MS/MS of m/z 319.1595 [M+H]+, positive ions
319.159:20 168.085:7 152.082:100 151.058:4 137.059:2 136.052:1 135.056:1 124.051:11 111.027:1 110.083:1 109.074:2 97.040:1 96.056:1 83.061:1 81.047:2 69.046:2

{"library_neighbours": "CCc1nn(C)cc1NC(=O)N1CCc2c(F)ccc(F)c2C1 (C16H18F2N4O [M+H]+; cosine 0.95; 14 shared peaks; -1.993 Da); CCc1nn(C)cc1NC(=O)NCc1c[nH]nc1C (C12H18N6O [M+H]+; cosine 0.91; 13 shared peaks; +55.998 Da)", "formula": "C16H22N4OS", "fragments": "168.085 C9H14NS+, 152.082 C7H10N3O+, 124.051 C5H6N3O+", "rdbe": "8", "name": "4-ethyl-N-(3-ethyl-1-methyl-1H-pyrazol-4-yl)-4H,5H,6H,7H-thieno[3,2-c]pyridine-5-carboxamide", "smiles": "CCc1nn(C)cc1NC(=O)N1CCc2sccc2C1CC", "instrument": "Bruker timsTOF Pro 2", "collision_energy": "stepped 20/40/60 eV", "ccs": "183.8"}
